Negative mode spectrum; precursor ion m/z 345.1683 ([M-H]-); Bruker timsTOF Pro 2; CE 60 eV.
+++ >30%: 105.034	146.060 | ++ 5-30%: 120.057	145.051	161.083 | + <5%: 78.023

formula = C16H22N6O3
precursor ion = C16H21N6O3-
smiles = COC(=O)N1CCCC(NC(=O)Nc2cnc3c(c2)c(C)nn3C)C1
